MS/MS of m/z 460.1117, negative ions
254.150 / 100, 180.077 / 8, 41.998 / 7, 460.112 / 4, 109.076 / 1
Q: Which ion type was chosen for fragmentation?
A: [M-H]-
Q: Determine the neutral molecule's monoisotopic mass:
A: 461.1187
Q: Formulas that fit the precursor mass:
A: C19H25ClFN3O5S (+0.5 ppm), C19H23Cl2F2N5O2 (-1.5 ppm), C19H21FN7O2PS (-2.0 ppm), C14H25FN3O11P (-4.5 ppm), C12H21F6N5O5S (+4.8 ppm); 162 CHNOPSFCl formulas within 5 ppm
Q: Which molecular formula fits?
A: C19H25ClFN3O5S
Q: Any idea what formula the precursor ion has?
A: C19H24ClFN3O5S-
Q: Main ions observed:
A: 254.150 C12H20N3O3-, 41.998 CNO-
Q: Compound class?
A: Benzenoids > Benzene and substituted derivatives > Halobenzenes
Q: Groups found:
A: sulfone, carbamate, benzene ring, aryl fluoride, aryl chloride
Q: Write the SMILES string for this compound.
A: CCC(C)C(NC(=O)OC(C)(C)C)c1nnc(S(=O)(=O)Cc2c(F)cccc2Cl)o1
Q: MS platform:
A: Orbitrap ID-X
Q: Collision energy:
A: 15% (normalized)
